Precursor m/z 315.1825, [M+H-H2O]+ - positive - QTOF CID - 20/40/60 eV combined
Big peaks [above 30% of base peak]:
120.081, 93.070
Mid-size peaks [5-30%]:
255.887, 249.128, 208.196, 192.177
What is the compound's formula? C17H24N4O3
Identify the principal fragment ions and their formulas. 120.081 C8H10N+, 93.070 C7H9+
What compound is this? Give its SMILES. O=C(NCc1ncc2c(n1)CCOC2)N1CCCC(O)(C2CC2)C1
